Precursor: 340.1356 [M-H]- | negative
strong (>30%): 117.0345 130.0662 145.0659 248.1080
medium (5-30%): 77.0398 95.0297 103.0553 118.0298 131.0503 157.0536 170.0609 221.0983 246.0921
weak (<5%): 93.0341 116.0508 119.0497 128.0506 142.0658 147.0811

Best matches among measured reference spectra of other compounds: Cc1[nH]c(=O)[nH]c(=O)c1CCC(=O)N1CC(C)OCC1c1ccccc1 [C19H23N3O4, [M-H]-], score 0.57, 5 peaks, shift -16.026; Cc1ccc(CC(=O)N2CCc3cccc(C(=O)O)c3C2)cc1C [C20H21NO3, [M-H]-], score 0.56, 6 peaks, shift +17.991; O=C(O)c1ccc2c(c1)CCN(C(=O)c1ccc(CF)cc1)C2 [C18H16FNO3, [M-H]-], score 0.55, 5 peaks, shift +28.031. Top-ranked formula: C20H20FNO3. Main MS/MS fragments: 145.0659 C10H9O-, 130.0662 C9H8N-, 117.0345 C8H5O-. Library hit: 2-(2-{[1-(2-fluorophenyl)cyclobutyl]carbamoyl}ethyl)benzoic acid. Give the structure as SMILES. O=C(CCc1ccccc1C(=O)O)NC1(c2ccccc2F)CCC1. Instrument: Bruker timsTOF Pro 2. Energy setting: 40 eV. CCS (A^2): 179.3.
